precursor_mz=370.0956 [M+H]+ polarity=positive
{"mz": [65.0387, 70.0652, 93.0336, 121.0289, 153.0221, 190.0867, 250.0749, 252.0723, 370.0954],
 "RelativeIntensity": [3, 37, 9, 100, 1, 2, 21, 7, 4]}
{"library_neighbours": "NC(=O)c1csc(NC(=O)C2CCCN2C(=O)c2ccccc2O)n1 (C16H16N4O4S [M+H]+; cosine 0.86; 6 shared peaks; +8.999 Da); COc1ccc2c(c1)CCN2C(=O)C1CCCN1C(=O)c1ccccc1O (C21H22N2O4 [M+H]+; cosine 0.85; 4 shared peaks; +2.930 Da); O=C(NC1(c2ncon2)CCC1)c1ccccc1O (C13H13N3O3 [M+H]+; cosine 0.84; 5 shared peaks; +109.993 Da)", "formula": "C19H16ClN3O3", "smiles": "O=C(c1ccccc1O)N1CCCC1c1nc(-c2cccc(Cl)c2)no1", "name": "2-{2-[3-(3-chlorophenyl)-1,2,4-oxadiazol-5-yl]pyrrolidine-1-carbonyl}phenol", "instrument": "Bruker timsTOF Pro 2", "collision_energy": "stepped 20/40/60 eV", "ccs": "186.6"}
